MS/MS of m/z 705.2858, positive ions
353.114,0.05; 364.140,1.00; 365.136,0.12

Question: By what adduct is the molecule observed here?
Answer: [2M+Na]+
Question: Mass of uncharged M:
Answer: 341.1488
Question: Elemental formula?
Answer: C17H19N5O3
Question: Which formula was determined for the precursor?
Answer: C34H38N10NaO6+
Question: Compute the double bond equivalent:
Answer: 11
Question: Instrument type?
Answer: Bruker timsTOF Pro 2
Question: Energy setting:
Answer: 40 eV
Question: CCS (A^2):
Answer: 250.2
